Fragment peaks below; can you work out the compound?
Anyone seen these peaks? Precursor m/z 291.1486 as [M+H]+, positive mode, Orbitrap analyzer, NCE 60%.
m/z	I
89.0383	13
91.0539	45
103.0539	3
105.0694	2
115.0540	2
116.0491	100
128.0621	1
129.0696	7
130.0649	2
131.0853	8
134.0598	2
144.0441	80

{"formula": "C19H18N2O", "smiles": "c1ccc(C(=O)N2CCC(c3ccccc3)C2)c(C)c1C#N", "name": "2-methyl-3-(3-phenylpyrrolidine-1-carbonyl)benzonitrile"}
